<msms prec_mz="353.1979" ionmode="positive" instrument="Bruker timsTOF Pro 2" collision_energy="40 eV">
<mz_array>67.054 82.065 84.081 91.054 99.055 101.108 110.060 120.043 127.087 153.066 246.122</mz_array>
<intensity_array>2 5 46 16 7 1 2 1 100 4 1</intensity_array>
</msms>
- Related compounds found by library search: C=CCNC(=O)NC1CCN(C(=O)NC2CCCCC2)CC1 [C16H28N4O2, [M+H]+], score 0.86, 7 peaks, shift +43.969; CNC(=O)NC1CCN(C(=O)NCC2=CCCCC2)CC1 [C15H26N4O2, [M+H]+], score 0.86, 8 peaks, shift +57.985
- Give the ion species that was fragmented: [M+H]+
- Predicted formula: C20H24N4O2
- Class-specific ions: 91.054 = benzyl/tropylium, 84.081 = tetrahydropyridinium (piperidine type)
- In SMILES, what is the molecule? N(C(=O)NCc1ccccc1)C1CCN(C(=O)Nc2ccccc2)CC1
- Identify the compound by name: 4-[(benzylcarbamoyl)amino]-N-phenylpiperidine-1-carboxamide
